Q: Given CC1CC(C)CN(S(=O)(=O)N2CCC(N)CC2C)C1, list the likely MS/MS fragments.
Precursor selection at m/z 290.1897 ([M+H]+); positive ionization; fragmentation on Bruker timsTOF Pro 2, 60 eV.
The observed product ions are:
69.0699=28 (C5H9+); 70.0649=24 (C4H8N+); 79.9802=10 (H2NO2S+); 81.0698=9 (C6H9+); 82.0653=40 (C5H8N+); 83.0857=19 (C6H11+); 84.0794=9; 94.0641=8; 96.0803=43 (C6H10N+); 97.1011=12 (C7H13+); 98.0965=56 (C6H12N+); 112.1127=54 (C7H14N+); 114.1276=100 (C7H16N+); 148.0567=8 (C4H10N3OS+); 160.0437=18 (C6H10NO2S+); 177.0668=9
